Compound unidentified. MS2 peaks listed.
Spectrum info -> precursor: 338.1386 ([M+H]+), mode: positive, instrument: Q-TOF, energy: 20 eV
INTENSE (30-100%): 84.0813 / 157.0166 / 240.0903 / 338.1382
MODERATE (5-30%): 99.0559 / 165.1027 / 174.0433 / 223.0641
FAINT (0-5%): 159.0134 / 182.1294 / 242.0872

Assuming [M+H]+, what neutral mass results? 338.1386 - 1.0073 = 337.1313 Da.
56 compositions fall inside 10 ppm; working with C15H20ClN5O2 (+2.3 ppm; RDBE 8).
Sub-formulas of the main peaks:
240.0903 C11H15ClN3O+, loss of C4H6N2O
174.0433 C6H9ClN3O+, loss of C9H12N2O
165.1027 C9H13N2O+, loss of C6H8ClN3O
157.0166 C6H6ClN2O+, loss of C9H15N3O
84.0813 C5H10N+, loss of C10H11ClN4O2
Fragment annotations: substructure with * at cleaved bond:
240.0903 *C1CCCC1NC(=O)c1[nH]nc(CC)c1Cl
174.0433 *NC(=O)c1[nH]nc(CC)c1Cl
165.1027 *C1CCCC1Oc1cnn(C)c1
157.0166 *C(=O)c1[nH]nc(CC)c1Cl
In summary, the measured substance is CCc1n[nH]c(C(=O)NC2CCCC2Oc2cnn(C)c2)c1Cl, of composition C15H20ClN5O2.
Configuration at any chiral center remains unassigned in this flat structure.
